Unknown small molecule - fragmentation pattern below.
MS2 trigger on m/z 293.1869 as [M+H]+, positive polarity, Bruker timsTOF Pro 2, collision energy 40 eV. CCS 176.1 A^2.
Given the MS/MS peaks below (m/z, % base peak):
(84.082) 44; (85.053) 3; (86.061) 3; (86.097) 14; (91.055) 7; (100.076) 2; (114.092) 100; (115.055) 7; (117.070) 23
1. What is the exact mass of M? 292.1787
2. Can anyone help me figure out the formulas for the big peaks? 117.070 C9H9+, 115.055 C9H7+, 114.092 C6H12NO+, 91.055 C7H7+, 86.097 C5H12N+, 84.082 C5H10N+
3. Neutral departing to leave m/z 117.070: C7H16N2O3
4. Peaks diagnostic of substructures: 91.055 = benzyl/tropylium
5. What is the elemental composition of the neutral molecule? C16H24N2O3
6. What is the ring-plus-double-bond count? 6
7. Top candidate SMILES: CCN1CCOC(C(=O)NCC(O)Cc2ccccc2)C1
